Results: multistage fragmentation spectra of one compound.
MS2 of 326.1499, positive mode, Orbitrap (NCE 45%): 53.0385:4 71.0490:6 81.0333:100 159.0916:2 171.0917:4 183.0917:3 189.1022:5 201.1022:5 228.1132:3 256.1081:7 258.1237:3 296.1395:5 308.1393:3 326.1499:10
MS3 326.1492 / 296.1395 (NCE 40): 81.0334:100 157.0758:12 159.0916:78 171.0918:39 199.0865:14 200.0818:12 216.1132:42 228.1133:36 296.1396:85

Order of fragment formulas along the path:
C18H20N3O3+, minus CH2O gives C17H18N3O2+
ADDUCT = [M+H]+
FORMULA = C18H19N3O3
SMILES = O=C(Cn1c(C2CCCO2)nc2ccccc21)NCc1ccco1
